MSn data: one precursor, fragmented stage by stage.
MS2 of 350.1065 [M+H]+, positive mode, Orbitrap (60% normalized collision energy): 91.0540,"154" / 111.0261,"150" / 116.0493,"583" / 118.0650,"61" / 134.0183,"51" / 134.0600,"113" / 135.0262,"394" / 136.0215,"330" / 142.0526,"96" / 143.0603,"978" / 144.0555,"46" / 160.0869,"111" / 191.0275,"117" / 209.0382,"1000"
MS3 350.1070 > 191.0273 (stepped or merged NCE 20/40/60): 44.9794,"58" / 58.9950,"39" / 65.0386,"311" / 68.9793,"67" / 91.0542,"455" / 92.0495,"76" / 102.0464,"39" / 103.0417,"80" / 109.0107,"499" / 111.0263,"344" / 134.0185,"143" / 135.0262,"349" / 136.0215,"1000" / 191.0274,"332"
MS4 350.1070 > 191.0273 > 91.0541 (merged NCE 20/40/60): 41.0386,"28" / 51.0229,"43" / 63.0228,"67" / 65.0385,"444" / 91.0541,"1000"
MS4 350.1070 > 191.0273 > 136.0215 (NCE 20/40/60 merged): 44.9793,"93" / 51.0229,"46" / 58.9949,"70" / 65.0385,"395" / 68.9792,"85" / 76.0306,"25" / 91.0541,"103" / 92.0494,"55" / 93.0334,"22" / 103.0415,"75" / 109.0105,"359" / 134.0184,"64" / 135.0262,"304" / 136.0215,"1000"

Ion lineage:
C18H16N5OS+ -(C9H9N3)-> C9H7N2OS+ -(C2HNO)-> C7H6NS+
1. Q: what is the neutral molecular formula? C18H15N5OS
2. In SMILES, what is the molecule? c1[nH]c2ccccc2c1C=NNC(=O)c1cc(-c2ccc(C)s2)[nH]n1
